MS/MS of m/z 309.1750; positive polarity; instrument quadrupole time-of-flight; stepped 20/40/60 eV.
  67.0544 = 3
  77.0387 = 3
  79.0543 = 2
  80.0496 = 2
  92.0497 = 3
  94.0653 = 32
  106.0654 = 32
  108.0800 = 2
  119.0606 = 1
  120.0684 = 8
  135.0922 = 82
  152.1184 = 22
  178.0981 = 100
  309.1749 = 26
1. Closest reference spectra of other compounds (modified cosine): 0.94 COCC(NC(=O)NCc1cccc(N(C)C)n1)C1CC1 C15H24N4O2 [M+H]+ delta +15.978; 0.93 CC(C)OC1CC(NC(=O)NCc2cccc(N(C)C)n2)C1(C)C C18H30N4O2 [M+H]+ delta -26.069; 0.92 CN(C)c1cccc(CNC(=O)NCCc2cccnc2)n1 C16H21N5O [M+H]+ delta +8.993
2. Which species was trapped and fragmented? [M+H]+
3. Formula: C15H24N4OS
4. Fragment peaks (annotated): 178.0981 C9H12N3O+, 152.1184 C8H14N3+, 135.0922 C8H11N2+, 120.0684 C7H8N2+, 106.0654 C7H8N+, 94.0653 C6H8N+, 92.0497 C6H6N+
5. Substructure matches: urea; thioether; pyridine
6. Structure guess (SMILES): CSC1CCC(NC(=O)NCc2cccc(N(C)C)n2)C1
7. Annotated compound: 1-{[6-(dimethylamino)pyridin-2-yl]methyl}-3-[3-(methylsulfanyl)cyclopentyl]urea
